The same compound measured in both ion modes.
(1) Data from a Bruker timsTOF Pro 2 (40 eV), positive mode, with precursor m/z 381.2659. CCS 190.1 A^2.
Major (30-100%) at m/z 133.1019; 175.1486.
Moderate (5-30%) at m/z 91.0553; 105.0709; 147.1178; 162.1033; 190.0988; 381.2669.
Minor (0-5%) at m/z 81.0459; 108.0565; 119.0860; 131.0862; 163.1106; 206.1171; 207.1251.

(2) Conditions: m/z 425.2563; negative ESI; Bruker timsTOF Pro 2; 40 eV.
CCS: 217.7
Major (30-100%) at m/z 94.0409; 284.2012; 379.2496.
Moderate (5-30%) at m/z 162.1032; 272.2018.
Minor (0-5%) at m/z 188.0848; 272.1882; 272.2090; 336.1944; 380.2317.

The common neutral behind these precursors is 380.2586 from 381.2659 as [M+H]+; 380.2581 from 425.2563 as [M+HCOO]-.
FORMULA	C23H32N4O
FRAGMENTS	from the [M+HCOO]- precursor, 379.2496 C23H31N4O-; 284.2012 C19H26NO-; 272.2018 C18H26NO-; 162.1032 C9H12N3-; 94.0409 C4H4N3-
SMILES	CC(C)c1ccc(C(NC(=O)C2CCN(c3cnccn3)CC2)C(C)C)cc1
